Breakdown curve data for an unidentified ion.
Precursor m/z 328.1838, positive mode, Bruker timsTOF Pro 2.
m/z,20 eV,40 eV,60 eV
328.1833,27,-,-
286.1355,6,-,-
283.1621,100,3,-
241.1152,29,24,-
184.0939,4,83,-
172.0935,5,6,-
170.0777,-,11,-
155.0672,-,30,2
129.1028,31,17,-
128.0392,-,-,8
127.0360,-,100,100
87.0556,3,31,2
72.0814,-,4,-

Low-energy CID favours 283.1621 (C15H21F2N2O+), whereas high-energy CID favours 127.0360 (C7H5F2+).
1. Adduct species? [M+H]+
2. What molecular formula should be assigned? C16H23F2N3O2
3. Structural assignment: C(C(N)=O)N(CC(=O)NC(C)Cc1c(F)cccc1F)C(C)C
